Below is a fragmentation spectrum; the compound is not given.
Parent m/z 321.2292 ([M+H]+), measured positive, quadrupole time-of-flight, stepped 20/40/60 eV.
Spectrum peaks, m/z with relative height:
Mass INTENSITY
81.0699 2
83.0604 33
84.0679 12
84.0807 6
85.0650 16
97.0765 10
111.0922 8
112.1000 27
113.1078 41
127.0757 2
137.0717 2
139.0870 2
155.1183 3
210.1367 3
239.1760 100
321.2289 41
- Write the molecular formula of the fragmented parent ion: C17H29N4O2+
- Write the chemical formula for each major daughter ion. 239.1760 C13H23N2O2+; 113.1078 C6H13N2+; 112.1000 C6H12N2+; 111.0922 C6H11N2+; 97.0765 C5H9N2+; 85.0650 C5H9O+; 84.0679 C4H8N2+; 83.0604 C4H7N2+
- Neutral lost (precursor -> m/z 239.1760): C4H6N2
- Identify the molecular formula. C17H28N4O2
- Structure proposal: CCN1CCN(C(=O)CC2CCCCO2)CC1c1nccn1C
